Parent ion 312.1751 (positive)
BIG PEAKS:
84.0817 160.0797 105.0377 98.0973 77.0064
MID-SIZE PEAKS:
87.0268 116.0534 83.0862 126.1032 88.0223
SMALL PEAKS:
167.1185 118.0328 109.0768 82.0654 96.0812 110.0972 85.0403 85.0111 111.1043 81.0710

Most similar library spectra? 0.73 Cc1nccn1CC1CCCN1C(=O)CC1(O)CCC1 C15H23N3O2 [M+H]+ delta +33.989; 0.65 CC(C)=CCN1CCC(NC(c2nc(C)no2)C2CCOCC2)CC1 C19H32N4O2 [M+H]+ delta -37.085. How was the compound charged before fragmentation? [M+H]+. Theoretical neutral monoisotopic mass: 311.1667. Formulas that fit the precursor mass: C8H25N9S2 (+1.3 ppm), C15H25N3O2S (+3.5 ppm), C8H22FN9OS (+8.4 ppm); 25 CHNOPSFCl formulas within 10 ppm. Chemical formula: C15H25N3O2S. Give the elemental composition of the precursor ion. C15H26N3O2S+. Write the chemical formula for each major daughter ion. 160.0797 C7H14NOS+; 105.0377 C4H9OS+; 84.0817 C5H10N+. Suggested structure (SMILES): CC1(C)CN(Cc2noc(C3CCCCC3)n2)CCS1=O. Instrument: Bruker timsTOF Pro 2. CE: 40 eV. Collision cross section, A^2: 172.3.
